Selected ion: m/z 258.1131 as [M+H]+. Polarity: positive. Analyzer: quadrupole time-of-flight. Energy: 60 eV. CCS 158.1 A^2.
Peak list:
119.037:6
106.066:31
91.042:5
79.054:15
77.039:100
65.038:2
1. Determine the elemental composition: C15H15NO3
2. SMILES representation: COc1ccc(OC(=O)N(C)c2ccccc2)cc1
